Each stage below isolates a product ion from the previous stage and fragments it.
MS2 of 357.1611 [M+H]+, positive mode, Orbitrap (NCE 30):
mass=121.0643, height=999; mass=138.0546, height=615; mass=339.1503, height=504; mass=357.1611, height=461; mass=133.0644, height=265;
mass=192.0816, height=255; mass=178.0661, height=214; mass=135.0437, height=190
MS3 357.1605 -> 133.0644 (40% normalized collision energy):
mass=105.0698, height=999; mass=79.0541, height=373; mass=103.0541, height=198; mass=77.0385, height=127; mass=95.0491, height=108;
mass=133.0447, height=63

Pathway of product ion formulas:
C20H22FN2O3+ -(C11H13FN2O2)-> C9H9O+
Give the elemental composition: C20H21FN2O3. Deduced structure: Cc1ccc(OCC(=O)NCC2CC(=O)N(c3ccc(F)cc3)C2)cc1.
